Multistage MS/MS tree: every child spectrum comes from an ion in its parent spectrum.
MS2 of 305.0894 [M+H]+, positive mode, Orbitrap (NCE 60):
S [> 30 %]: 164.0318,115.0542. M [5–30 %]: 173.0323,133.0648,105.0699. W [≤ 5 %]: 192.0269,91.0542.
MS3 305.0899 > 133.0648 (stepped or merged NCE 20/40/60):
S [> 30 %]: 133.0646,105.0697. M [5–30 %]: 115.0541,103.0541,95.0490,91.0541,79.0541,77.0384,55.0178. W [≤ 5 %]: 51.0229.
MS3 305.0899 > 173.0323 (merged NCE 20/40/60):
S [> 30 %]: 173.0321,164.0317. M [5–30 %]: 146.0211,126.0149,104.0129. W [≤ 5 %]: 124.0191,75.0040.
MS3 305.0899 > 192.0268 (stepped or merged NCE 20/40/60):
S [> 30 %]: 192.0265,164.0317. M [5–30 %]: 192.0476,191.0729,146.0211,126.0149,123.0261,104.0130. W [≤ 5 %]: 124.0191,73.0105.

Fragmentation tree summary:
C16H12F3N2O+ -(C7H3F3N2)-> C9H9O+
C16H12F3N2O+ -(C9H8O)-> C7H4F3N2+
C16H12F3N2O+ -(C6H8FN)-> C10H4F2NO+
Formula	C16H11F3N2O
Smiles	FC(F)(F)c1ccc(C2=NC3c4ccccc4CC3O2)nc1
